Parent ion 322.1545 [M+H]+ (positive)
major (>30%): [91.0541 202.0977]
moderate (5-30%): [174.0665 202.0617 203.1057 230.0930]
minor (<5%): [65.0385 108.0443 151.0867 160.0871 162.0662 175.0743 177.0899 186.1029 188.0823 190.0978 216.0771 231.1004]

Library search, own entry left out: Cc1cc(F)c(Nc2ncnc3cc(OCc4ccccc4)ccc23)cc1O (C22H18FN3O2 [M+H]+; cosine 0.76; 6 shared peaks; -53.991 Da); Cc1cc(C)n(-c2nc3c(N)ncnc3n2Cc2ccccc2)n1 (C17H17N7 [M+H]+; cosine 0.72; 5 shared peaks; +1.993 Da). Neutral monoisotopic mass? 321.1477. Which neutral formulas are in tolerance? C11H23N5O4S (+0.5 ppm), C19H19N3O2 (-1.6 ppm), C10H21FN7O2P (-1.9 ppm), C11H21ClFN7O (-2.5 ppm), C13H24ClF4NO (-3.2 ppm); 17 CHNOPSFCl formulas within 5 ppm. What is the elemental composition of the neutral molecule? C19H19N3O2. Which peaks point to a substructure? 91.0541 = benzyl/tropylium. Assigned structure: CCn1ccnc(Nc2ccc(OCc3ccccc3)cc2)c1=O. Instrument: Orbitrap ID-X. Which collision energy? NCE 60.
